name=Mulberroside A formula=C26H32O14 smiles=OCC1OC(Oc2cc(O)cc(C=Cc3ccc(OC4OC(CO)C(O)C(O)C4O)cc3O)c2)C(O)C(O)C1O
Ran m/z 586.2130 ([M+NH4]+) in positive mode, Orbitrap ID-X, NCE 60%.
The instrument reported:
5-30%: [85.028 [C4H5O2+],209.060 [C14H9O2+],157.065,123.044 [C7H7O2+],136.052 [C8H8O2+],111.044 [C6H7O2+],203.071 [C12H11O3+],171.081,175.076]
30-100%: [135.044 [C8H7O2+],107.049 [C7H7O+],161.060 [C10H9O2+],199.076 [C13H11O2+],245.081 [C14H13O4+],227.071 [C14H11O3+],181.065 [C13H9O+]]
